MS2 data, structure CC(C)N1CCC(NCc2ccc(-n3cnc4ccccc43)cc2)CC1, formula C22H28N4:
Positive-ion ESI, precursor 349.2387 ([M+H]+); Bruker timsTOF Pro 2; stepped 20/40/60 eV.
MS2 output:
S, above 30% of base peak: m/z 207.093 [C14H11N2+] 349.240 [C22H29N4+]
M, 5-30%: m/z 126.129 [C8H16N+] 206.084 [C14H10N2+] 192.069 [C13H8N2+]
W, below 5%: m/z 205.077 [C14H9N2+] 84.082 [C5H10N+] 180.081
